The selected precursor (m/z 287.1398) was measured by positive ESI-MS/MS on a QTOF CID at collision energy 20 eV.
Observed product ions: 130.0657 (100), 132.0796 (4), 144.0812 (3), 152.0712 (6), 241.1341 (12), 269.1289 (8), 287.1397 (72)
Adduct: [M+H]+
Neutral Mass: 286.1317
Fragments: 269.1289 C16H17N2O2+; 241.1341 C15H17N2O+; 152.0712 C8H10NO2+; 132.0796 C9H10N+; 130.0657 C9H8N+
Formula: C16H18N2O3
Rdbe: 9
Groups: carboxylic acid, amide, benzene ring, indole, piperidine
Smiles: c1ccc2c(c1)ccn2CC(=O)N1CCCC(C(=O)O)C1
